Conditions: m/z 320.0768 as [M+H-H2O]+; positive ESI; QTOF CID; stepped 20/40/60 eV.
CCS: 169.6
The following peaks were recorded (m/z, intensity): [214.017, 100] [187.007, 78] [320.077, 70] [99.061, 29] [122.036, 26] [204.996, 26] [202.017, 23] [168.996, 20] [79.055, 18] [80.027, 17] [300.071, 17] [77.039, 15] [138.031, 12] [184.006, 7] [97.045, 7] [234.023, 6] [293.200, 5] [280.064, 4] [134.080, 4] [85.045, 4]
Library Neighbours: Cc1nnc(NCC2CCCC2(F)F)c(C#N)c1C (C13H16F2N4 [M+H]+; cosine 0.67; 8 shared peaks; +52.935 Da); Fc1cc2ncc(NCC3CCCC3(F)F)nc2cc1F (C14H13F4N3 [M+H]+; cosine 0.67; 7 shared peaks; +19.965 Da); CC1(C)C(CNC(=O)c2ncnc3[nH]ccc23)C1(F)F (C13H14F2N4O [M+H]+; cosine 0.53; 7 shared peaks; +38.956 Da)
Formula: C13H17F2NO5S
Smiles: Cc1oc(C)c(S(=O)(=O)NCC2CCCC2(F)F)c1C(=O)O
